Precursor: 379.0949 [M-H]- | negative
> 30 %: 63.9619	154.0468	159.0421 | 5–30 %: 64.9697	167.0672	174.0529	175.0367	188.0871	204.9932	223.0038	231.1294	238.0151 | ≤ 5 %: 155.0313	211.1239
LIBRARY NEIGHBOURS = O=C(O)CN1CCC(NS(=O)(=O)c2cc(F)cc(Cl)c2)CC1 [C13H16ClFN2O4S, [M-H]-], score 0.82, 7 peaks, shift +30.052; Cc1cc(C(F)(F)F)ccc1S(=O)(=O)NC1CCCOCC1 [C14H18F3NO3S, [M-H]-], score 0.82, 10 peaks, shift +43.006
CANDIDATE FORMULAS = C9H19ClF2N6O6 (-0.2 ppm), C15H19F3N2O4S (+1.1 ppm), C11H24ClF2N4O2PS (+2.0 ppm); 80 CHNOPSFCl formulas within 5 ppm
FORMULA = C15H19F3N2O4S
RDBE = 6
SMILES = Cc1cc(C(F)(F)F)ccc1S(=O)(=O)NC1CCN(CC(=O)O)CC1
INSTRUMENT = Orbitrap ID-X
COLLISION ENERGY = 60% (normalized)
